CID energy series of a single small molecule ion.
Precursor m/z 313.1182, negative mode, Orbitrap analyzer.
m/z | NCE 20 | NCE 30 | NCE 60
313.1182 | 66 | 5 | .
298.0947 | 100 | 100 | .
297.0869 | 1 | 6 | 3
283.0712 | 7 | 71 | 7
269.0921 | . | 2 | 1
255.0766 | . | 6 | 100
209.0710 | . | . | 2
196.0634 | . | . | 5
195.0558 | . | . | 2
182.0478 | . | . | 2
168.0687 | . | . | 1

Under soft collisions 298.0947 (C16H14N2O4-) leads; under hard collisions 255.0766 (C14H11N2O3-) leads.
Q: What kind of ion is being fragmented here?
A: [M-H]-
Q: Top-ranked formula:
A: C17H18N2O4
Q: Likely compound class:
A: Indoles and derivatives / Pyridoindoles
Q: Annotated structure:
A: CCc1c(C(=O)OC)ncc2[nH]c3cc(OC)c(OC)cc3c12
Q: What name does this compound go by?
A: DMCM
